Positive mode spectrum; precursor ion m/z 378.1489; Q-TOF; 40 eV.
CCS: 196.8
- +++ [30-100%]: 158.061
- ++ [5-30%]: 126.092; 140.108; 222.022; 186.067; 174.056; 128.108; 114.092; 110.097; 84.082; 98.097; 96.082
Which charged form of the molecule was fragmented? [M+H]+
Formula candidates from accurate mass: C18H20F5NO2 (+0.5 ppm), C19H19N7S (-1.7 ppm), C18H23N3O4S (+1.8 ppm), C21H20ClN5 (+2.4 ppm), C16H28NO5PS (-2.5 ppm); 99 CHNOPSFCl formulas within 10 ppm
Provide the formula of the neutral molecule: C18H23N3O4S
What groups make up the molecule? tertiary amine; sulfonamide; benzene ring; morpholine
Assigned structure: Cc1nc(-c2ccc(S(=O)(=O)NCC3CN(C4CC4)CCO3)cc2)co1
